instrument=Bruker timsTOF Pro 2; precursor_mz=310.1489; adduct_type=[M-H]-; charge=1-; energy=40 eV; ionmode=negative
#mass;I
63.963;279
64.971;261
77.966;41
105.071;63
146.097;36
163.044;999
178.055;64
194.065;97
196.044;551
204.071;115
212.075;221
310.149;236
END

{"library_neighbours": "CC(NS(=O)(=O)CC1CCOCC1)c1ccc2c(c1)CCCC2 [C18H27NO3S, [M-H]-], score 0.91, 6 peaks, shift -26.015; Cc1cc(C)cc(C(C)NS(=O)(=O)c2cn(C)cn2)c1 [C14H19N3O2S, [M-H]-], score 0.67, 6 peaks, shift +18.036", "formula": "C16H25NO3S", "groups": "sulfonamide; benzene ring", "smiles": "Cc1cc(C)cc(C(C)NS(=O)(=O)CC2CCOCC2)c1", "name": "N-[1-(3,5-dimethylphenyl)ethyl]-1-(oxan-4-yl)methanesulfonamide"}
